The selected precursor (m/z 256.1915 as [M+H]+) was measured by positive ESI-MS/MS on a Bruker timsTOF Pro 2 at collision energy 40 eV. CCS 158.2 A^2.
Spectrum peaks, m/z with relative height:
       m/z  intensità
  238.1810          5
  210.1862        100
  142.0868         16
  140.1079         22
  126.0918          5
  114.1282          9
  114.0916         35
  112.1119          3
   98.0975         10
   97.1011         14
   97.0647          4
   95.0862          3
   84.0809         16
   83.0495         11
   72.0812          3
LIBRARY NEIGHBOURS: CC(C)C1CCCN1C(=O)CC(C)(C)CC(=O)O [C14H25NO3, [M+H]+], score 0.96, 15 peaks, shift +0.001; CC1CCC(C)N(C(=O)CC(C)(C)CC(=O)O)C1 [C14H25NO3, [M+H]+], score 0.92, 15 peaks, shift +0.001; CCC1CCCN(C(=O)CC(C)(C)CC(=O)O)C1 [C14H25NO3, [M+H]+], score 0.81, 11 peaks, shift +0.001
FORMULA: C14H25NO3
DIAGNOSTIC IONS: 84.0809 = tetrahydropyridinium (piperidine type)
RDBE: 3
SMILES: CC1CCCN(C(=O)CC(C)(C)CC(=O)O)C1C
